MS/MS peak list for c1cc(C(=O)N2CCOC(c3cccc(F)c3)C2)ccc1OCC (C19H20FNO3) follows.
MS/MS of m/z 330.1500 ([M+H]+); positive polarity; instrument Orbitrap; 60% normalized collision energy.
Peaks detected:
major (> 30 %) | 121.028
moderate (5–30 %) | 149.059 111.044 65.038
